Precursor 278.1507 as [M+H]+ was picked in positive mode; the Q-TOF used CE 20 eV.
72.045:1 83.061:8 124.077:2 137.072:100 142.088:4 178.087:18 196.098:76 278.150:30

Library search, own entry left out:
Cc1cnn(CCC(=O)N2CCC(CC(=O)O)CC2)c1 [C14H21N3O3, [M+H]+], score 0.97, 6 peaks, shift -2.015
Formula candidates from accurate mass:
C11H20FN3O4 (-1.3 ppm), C14H19N3O3 (+2.8 ppm), C12H24NO4P (-3.1 ppm); 12 CHNOPSFCl formulas within 10 ppm
Chemical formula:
C14H19N3O3
Which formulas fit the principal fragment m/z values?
196.098 C10H14NO3+; 178.087 C10H12NO2+; 142.088 C7H12NO2+; 137.072 C7H9N2O+; 83.061 C4H7N2+
Identify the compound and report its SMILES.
Cc1cnn(CCC(=O)N2C3CCC2C(C(=O)O)C3)c1
Name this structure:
7-[3-(4-methyl-1H-pyrazol-1-yl)propanoyl]-7-azabicyclo[2.2.1]heptane-2-carboxylic acid
